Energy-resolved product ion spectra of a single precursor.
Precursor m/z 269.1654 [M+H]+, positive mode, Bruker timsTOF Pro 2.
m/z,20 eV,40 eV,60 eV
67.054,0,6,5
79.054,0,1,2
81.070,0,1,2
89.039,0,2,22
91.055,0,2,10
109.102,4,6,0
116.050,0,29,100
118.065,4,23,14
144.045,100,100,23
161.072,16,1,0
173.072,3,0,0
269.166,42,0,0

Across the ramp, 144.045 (C9H6NO+) is the base peak at the low end and 116.050 (C8H6N+) at the high end.
{"fragments": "161.072 C9H9N2O+; 144.045 C9H6NO+; 118.065 C8H8N+; 116.050 C8H6N+; 91.055 C7H7+", "formula": "C17H20N2O", "smiles": "O=C(NC1CC12CCCCC2)c1ccc2cc[nH]c2c1"}
